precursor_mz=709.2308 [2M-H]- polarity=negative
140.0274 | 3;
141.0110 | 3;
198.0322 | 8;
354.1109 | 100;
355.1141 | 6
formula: C17H22ClNO5
fragments: 354.1109 C17H21ClNO5-; 198.0322 C9H9ClNO2-; 140.0274 C7H7ClN-
rdbe: 7
smiles: c1(OCC(=O)NCC(C(=O)O)C2CCOCC2)cc(C)ccc1Cl
instrument: Bruker timsTOF Pro 2
collision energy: 40 eV
ccs: 256.0
